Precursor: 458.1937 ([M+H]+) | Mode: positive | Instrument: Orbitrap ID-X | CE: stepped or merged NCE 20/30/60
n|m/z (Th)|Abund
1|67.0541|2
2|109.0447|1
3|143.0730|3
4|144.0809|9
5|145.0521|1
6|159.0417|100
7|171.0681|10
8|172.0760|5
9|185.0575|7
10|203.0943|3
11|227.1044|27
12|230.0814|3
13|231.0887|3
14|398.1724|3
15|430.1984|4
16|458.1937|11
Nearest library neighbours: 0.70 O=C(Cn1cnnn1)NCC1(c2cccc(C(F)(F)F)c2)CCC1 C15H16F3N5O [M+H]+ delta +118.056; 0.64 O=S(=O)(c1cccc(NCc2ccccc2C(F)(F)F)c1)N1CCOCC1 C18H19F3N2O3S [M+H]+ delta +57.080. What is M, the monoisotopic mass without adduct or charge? 457.1865. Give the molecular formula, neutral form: C26H26F3NO3. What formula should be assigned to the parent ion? C26H27F3NO3+. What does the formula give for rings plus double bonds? 13. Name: Etrasimod. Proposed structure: O=C(O)CC1CCc2c1[nH]c1ccc(OCc3ccc(C4CCCC4)c(C(F)(F)F)c3)cc21.
